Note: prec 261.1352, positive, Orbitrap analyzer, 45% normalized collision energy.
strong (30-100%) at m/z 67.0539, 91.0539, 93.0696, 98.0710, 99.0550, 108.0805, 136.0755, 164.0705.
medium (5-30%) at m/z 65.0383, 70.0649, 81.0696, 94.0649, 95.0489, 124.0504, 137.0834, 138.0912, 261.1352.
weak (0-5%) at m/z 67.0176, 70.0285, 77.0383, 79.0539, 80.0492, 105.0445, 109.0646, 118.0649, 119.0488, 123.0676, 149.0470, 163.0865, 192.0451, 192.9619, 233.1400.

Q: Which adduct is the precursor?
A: [M+H]+
Q: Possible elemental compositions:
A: C10H17FN4O3 (-2.1 ppm), C13H16N4O2 (+2.3 ppm), C10H20ClF3N2 (+4.7 ppm); 7 CHNOPSFCl formulas within 5 ppm
Q: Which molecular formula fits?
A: C13H16N4O2
Q: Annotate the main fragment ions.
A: 164.0705 C9H10NO2+, 136.0755 C8H10NO+, 108.0805 C7H10N+
Q: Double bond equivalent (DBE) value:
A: 8
Q: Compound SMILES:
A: CC(C)c1cc(C(=O)Nc2ccnn2C)cc(=O)[nH]1
Q: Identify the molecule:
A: 2-hydroxy-N-(1-methyl-1H-pyrazol-5-yl)-6-(propan-2-yl)pyridine-4-carboxamide
